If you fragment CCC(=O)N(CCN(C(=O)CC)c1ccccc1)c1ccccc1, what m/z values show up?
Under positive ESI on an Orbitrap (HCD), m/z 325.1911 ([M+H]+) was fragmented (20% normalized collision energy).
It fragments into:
- 176.107 1.00 = C11H14NO+
- 251.154 0.21 = C17H19N2+
- 269.165 0.13 = C17H21N2O+
- 325.191 0.03 = C20H25N2O2+
